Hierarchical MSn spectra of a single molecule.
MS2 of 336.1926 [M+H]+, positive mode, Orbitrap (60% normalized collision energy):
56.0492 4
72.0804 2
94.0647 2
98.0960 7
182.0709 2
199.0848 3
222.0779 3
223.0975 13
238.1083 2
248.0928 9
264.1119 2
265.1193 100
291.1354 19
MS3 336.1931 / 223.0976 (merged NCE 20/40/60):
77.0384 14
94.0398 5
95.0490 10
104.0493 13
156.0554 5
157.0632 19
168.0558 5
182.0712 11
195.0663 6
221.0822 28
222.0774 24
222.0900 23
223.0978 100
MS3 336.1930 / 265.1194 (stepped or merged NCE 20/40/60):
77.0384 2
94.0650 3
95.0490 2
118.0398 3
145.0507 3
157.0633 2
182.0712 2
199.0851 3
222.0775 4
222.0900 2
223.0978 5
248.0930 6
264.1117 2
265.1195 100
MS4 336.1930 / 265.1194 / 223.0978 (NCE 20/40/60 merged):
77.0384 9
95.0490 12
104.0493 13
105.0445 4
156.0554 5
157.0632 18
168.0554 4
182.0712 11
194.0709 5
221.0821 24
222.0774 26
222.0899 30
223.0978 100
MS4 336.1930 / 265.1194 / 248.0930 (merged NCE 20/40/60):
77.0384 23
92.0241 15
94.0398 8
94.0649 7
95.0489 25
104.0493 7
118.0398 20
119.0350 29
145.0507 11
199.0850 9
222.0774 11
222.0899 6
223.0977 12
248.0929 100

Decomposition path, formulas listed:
C18H22N7+, minus C4H9N gives C14H13N6+, minus CH2N2 gives C13H11N4+
C18H22N7+, minus C4H9N gives C14H13N6+, minus H3N gives C14H10N5+
1. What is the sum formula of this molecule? C18H21N7
2. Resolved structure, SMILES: CCN1CCN(c2nc(Nc3ccccc3)c3nccnc3n2)CC1
